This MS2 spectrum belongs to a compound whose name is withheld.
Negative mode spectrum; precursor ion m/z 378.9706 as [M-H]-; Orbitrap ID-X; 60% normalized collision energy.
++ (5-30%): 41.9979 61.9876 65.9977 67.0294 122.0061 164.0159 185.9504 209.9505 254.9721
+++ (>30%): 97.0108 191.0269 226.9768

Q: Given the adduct [M-H]-, what is the neutral mass? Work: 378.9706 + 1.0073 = 379.9779 Da.
Mass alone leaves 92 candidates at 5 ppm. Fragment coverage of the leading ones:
C10H11Cl2N6O2PS 0.0 ppm, 97%
C10H10ClF4N2O3PS +1.1 ppm, 100%
C11H9FN2O8S2 -1.5 ppm, 100%
C15H10ClN2O4PS -2.3 ppm, 100%
C16H10Cl2N2O3S -2.7 ppm, 100%
C16H10Cl2N2O3S and C11H9FN2O8S2 explain the fragments about equally well. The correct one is C16H10Cl2N2O3S (-2.7 ppm, RDBE 12).
Taking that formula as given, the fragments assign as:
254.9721 C10H5Cl2N2O2-, loss of C6H4OS
226.9768 C9H5Cl2N2O-, loss of C7H4O2S
122.0061 C6H4NS-, loss of C10H5Cl2NO3
97.0108 C5H5S-, loss of C11H4Cl2N2O3
41.9979 CNO-, loss of C15H9Cl2NO2S; cyanate
Substructure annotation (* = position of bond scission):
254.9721 *NN=Cc1coc2c(Cl)cc(Cl)cc2c1=O
97.0108 *c1csc(C)c1
The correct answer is N'-[(6,8-dichloro-4-oxo-4H-chromen-3-yl)methylene]-5-methyl-3-thiophenecarbohydrazide, C16H10Cl2N2O3S, SMILES Cc1cc(C(=O)NN=Cc2coc3c(Cl)cc(Cl)cc3c2=O)cs1.
Stereochemistry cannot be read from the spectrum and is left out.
